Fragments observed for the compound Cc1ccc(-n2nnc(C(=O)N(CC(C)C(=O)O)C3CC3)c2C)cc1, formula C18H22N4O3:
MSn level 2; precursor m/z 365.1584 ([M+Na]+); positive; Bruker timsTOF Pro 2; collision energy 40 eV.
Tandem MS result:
91.053|100 [C7H7+] 94.064|13 [C6H8N+] 97.066|13 132.044|18 [C8H6NO+] 137.012|24 160.072|19 162.037|15 172.079|14
